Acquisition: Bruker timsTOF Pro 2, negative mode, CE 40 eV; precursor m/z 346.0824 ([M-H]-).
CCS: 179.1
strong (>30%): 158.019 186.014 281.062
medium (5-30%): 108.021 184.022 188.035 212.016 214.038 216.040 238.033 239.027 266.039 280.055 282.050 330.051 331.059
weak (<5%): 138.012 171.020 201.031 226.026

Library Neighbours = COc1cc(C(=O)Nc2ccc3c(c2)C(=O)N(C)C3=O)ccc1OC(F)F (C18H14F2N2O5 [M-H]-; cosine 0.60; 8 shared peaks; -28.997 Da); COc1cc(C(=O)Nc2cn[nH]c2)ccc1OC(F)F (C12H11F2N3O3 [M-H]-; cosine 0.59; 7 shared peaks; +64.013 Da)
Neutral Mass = 347.0893
Formula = C14H13F4N3O3
Fragments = 331.059 C13H9F4N3O3-; 330.051 C13H8F4N3O3-; 281.062 C12H9F2N3O3-; 280.055 C12H8F2N3O3-; 266.039 C11H6F2N3O3-; 214.038 C11H6N2O3-; 184.022 C8H4F2NO2-
Smiles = COc1ccc(C(=O)Nc2cnn(CC(F)F)c2)cc1OC(F)F
Name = N-[1-(2,2-difluoroethyl)-1H-pyrazol-4-yl]-3-(difluoromethoxy)-4-methoxybenzamide
